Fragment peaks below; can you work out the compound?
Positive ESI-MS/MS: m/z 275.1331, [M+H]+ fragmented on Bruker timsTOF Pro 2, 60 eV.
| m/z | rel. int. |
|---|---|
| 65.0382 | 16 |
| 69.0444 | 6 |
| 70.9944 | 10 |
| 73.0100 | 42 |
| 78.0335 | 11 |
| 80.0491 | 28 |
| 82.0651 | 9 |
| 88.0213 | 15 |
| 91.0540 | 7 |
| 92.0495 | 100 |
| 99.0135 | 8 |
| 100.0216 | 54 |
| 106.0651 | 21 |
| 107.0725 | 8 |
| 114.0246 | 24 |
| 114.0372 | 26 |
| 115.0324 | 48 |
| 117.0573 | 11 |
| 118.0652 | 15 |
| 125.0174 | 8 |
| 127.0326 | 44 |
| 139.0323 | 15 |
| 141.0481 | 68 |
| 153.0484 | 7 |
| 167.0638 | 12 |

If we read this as [M+H]+, the neutral should be 275.1331 - 1.0073 = 274.1258 Da.
Mass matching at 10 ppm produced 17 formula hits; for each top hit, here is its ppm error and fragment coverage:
C11H19FN4OS -2.0 ppm, 100%
C14H18N4S +2.2 ppm, 100%
C13H20ClFN2O +3.7 ppm, 58%
C12H20FN2O2P +4.3 ppm, 72%
C13H23ClN2S -4.5 ppm, 96%
Parsimony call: C14H18N4S (+2.2 ppm, RDBE 8) beats C11H19FN4OS, which covers the fragments equally but needs more heteroatom kinds.
Fragments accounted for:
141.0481 C6H9N2S+, loss of C8H10N2
127.0326 C5H7N2S+, loss of C9H12N2
115.0324 C4H7N2S+, loss of C10H12N2
100.0216 C4H6NS+, loss of C10H13N3
92.0495 C6H6N+, loss of C8H13N3S
Structural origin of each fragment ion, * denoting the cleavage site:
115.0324 *N(*)c1nc(C)cs1
100.0216 *c1nc(C)cs1
92.0495 *Cc1ccccn1
The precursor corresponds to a C14H18N4S species with structure s1cc(C)nc1N1CCN(Cc2ccccn2)CC1.
